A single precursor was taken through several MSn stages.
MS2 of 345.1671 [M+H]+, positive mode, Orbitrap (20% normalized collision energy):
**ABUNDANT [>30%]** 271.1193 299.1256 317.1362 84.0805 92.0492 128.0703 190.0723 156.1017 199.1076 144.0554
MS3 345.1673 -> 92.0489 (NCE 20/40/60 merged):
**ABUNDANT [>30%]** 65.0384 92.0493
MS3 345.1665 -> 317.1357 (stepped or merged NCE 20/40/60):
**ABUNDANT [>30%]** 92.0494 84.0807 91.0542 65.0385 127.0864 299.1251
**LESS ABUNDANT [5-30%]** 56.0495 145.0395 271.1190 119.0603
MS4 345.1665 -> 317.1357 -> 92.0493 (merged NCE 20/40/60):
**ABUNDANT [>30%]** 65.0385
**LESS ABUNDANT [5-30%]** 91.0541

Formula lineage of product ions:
C16H21N6O3+ -(C10H15N5O3)-> C6H6N+
C16H21N6O3+ -(C2H4)-> C14H17N6O3+ -(C8H11N5O3)-> C6H6N+
What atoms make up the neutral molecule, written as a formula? C16H20N6O3
What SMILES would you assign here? CCOC(=O)N1CCC(NC(=O)c2nnn(-c3ccccc3)n2)CC1
